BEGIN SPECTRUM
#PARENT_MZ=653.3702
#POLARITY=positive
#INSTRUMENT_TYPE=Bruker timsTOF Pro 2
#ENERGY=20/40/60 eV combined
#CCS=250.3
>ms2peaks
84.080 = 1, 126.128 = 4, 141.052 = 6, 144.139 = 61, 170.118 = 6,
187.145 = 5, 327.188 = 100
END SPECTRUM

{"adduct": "[2M+H]+", "formula": "C17H24F2N2O2", "fragments": "327.188 C17H25F2N2O2+, 170.118 C9H16NO2+, 144.139 C8H18NO+", "smiles": "CCC1(CO)CCN(C(=O)NC(C)c2ccc(F)cc2F)CC1", "name": "N-[(1R)-1-(2,4-difluorophenyl)ethyl]-4-ethyl-4-(hydroxymethyl)piperidine-1-carboxamide"}
